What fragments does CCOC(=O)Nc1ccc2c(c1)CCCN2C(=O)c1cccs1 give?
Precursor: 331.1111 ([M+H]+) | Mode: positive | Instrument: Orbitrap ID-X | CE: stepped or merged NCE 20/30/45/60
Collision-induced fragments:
m/z 110.9895 I 100
m/z 115.0538 I 11
m/z 142.0649 I 41
m/z 147.0914 I 11
m/z 170.0599 I 30
m/z 191.0816 I 11
m/z 303.0802 I 12
m/z 331.1091 I 96
